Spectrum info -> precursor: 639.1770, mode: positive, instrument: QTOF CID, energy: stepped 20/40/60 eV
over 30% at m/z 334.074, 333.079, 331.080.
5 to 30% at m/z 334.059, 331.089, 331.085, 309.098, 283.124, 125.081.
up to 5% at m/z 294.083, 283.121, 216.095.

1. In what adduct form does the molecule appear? [2M+Na]+
2. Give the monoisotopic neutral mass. 308.0928
3. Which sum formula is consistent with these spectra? C15H17ClN2O3
